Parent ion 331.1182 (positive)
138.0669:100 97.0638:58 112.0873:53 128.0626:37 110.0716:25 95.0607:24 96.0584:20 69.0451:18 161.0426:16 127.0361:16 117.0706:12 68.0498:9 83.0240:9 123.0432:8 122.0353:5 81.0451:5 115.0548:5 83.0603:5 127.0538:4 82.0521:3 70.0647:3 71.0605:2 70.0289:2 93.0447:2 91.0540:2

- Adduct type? [M+H]+
- What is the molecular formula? C14H14F4N4O
- What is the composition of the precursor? C14H15F4N4O+
- Which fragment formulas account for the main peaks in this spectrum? 138.0669 C6H8N3O+, 122.0353 C5H4N3O+, 112.0873 C5H10N3+, 110.0716 C5H8N3+, 95.0607 C5H7N2+, 83.0603 C4H7N2+, 82.0521 C4H6N2+, 81.0451 C4H5N2+
- Canonical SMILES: Cc1cc(NC(=O)NC(c2ccc(F)cc2)C(F)(F)F)n(C)n1
- Instrument: Bruker timsTOF Pro 2
- CE: 60 eV
- Collision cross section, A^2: 176.0
